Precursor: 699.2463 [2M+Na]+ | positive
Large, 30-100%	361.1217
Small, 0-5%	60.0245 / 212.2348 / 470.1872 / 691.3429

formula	C16H22N2O4S
rdbe	7
instrument	Bruker timsTOF Pro 2
collision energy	20 eV
ccs	284.4
